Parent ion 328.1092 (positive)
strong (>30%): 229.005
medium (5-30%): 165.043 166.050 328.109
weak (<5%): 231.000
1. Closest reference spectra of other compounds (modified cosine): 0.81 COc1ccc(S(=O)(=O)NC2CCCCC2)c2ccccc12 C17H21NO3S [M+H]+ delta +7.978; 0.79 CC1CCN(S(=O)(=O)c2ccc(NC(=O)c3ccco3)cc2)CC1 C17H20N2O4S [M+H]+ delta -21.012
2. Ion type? [M+Na]+
3. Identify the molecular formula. C15H19N3O2S
4. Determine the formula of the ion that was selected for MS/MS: C15H19N3NaO2S+
5. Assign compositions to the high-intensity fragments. 229.005 C9H6N2NaO2S+; 166.050 C9H7N2Na+; 165.043 C9H6N2Na+
6. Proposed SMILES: O=S(=O)(Nc1cccc2cccnc12)N1CCCCCC1
7. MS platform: Bruker timsTOF Pro 2
8. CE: 20/40/60 eV combined
9. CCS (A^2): 173.9
